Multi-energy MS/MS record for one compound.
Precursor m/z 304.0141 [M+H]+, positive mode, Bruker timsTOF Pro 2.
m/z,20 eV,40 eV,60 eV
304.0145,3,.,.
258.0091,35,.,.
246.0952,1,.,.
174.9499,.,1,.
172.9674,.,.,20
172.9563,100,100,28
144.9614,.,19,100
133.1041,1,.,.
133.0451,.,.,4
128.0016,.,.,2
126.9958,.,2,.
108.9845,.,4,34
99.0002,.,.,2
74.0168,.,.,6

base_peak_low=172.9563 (C7H3Cl2O+); base_peak_high=144.9614 (C6H3Cl2+)
fragments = 258.0091 C11H10Cl2NO2+; 172.9563 C7H3Cl2O+; 144.9614 C6H3Cl2+; 108.9845 C6H2Cl+
formula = C12H11Cl2NO4
smiles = O=C(O)C1COCCN1C(=O)c1cc(Cl)ccc1Cl
